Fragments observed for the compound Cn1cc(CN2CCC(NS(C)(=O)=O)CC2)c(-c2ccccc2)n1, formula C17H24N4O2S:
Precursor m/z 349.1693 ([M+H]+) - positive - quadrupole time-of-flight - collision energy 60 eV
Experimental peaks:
|Mass|Relative intensity|annotation|
|---|---|---|
|103.055|58||
|115.055|41||
|116.052|28|C5H10NS+|
|127.055|37||
|130.066|100||
|144.081|32||
|154.066|26|C11H8N+|
|171.092|49|C11H11N2+|
CCS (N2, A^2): 182.5
